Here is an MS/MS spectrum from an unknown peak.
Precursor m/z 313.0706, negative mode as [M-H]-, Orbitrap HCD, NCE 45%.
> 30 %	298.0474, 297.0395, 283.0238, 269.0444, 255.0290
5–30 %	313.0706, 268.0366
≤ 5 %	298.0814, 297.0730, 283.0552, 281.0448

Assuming [M-H]-, what neutral mass results? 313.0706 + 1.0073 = 314.0779 Da.
We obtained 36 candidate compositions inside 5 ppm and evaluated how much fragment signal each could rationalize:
C15H16F2O3S -3.0 ppm, 99%
C9H15F5O6 -3.2 ppm, 99%
C17H14O6 -3.7 ppm, 99%
C13H10F4N4O -3.8 ppm, 99%
Coverage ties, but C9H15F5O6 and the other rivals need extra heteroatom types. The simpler C17H14O6 is right (-3.7 ppm; RDBE 11).
Major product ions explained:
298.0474 C16H10O6-, loss of a methyl radical (CH3)
297.0395 C16H9O6-, loss of CH4
283.0238 C15H7O6-, loss of C2H6
269.0444 C15H9O5-, loss of C2H4O
255.0290 C14H7O5-, loss of C3H6O
How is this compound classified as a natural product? Shikimates and Phenylpropanoids; Flavonoids
From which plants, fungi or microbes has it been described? Lethedon tannensis, Artemisia gmelinii, Vernonanthura nudiflora and others
Confirmed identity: Velutin, C17H14O6, c1(-c2cc(=O)c3c(O)cc(OC)cc3o2)ccc(O)c(OC)c1
